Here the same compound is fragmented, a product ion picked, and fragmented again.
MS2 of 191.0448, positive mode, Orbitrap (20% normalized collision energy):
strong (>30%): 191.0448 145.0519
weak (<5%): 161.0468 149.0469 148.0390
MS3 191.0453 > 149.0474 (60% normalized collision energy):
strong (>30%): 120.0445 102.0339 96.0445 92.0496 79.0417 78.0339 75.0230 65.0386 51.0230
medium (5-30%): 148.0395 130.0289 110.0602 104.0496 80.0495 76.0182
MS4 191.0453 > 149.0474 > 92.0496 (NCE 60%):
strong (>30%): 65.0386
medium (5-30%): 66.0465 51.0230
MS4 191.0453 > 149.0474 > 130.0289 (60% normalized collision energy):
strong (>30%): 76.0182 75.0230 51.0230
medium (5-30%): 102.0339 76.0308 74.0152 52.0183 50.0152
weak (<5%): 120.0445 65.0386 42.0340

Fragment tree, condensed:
C9H7N2O3+ -(CNO)-> C8H7NO2+ -(H3O)-> C8H4NO+
Q: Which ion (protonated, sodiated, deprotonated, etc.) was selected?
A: [M+H]+
Q: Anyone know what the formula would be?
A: C9H6N2O3
Q: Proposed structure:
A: O=[N+]([O-])c1ccc(O)c2ncccc12
Q: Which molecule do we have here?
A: Nitroxoline
